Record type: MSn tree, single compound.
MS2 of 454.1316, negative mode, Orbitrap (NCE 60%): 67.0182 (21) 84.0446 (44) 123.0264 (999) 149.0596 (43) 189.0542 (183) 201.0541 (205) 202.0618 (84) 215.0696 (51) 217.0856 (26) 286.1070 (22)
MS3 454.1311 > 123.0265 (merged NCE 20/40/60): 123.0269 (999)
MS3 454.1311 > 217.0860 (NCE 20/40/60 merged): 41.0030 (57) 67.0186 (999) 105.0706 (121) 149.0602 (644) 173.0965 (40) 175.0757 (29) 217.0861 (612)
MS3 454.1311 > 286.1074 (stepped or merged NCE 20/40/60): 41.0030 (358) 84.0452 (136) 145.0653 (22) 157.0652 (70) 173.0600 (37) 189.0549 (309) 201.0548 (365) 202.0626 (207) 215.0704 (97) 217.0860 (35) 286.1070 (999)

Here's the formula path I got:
C24H24NO6S- -(C17H17NO6)-> C7H7S-
C24H24NO6S- -(C11H11NO3S)-> C13H13O3-
C24H24NO6S- -(C8H8O2S)-> C16H16NO4-
Which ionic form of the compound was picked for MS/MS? [M-H]-
What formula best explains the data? C24H25NO6S
Translate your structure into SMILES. Cc1c(CCC(=O)NC(CSCc2ccccc2)C(=O)O)c(=O)oc2c(C)c(O)ccc12
Title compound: EiM07-29140
